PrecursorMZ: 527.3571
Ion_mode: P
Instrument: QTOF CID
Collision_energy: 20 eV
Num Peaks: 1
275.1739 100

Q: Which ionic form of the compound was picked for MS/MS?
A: [2M+Na]+
Q: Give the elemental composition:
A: C14H24N2O2
